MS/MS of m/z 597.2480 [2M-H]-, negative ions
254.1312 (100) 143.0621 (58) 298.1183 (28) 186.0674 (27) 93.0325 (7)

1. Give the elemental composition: C16H17N3O3
2. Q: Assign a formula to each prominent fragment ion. 298.1183 C16H16N3O3-, 254.1312 C15H16N3O-, 186.0674 C10H8N3O-, 143.0621 C9H7N2-
3. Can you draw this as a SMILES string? O=C(O)C1CCCN(C(=O)c2cncn2-c2ccccc2)C1
4. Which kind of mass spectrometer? Bruker timsTOF Pro 2
5. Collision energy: 60 eV
6. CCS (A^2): 233.5
